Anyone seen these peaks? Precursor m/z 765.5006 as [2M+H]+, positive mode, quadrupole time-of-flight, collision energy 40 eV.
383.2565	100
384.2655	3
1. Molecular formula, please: C21H30N6O
2. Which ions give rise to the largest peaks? 383.2565 C21H31N6O+
